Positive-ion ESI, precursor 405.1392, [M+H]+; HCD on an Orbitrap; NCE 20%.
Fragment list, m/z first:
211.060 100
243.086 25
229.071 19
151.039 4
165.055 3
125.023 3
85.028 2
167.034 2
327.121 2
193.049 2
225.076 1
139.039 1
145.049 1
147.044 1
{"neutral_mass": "404.1319", "formula": "C17H24O11", "class": "Lipids and lipid-like molecules > Prenol lipids > Terpene glycosides", "np_class": "Terpenoids; Monoterpenoids; Iridoids monoterpenoids", "smiles": "COC(=O)C1=COC(OC2OC(CO)C(O)C(O)C2O)C2C(C)CC(=O)C12O", "name": "Hastatoside"}
